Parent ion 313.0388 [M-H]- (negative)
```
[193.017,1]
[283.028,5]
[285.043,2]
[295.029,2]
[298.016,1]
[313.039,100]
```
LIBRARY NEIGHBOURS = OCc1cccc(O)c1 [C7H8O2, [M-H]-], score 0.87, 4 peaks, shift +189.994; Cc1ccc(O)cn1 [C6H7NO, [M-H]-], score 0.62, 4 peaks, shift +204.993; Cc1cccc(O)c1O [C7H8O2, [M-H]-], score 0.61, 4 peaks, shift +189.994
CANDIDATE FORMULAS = C13H14O7S (+0.2 ppm), C16H11ClN2O3 (+0.8 ppm), C9H17Cl2N4O2P (-1.7 ppm), C13H15Cl2F3O (+2.8 ppm), C8H9F3N4O6 (-4.3 ppm); 39 CHNOPSFCl formulas within 5 ppm
FORMULA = C16H11ClN2O3
PRECURSOR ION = C16H10ClN2O3-
SMILES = O=c1[nH]c(Cc2cccc3c2OCO3)nc2cc(Cl)ccc12
INSTRUMENT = Orbitrap ID-X
COLLISION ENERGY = NCE 20
